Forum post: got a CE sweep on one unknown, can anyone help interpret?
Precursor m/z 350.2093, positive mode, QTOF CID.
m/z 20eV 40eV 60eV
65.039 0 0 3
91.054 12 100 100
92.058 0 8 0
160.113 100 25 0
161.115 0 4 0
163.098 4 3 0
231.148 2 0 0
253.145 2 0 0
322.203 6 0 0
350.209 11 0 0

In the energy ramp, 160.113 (C11H14N+) starts as the base peak and 91.054 (C7H7+) ends as it.
ADDUCT: [M+H]+
FRAGMENTS: 160.113 C11H14N+; 91.054 C7H7+
FORMULA: C19H23N7
SMILES: c1cccc(CN2CCCC2C2CCCN2c2ccc3nnnn3n2)c1
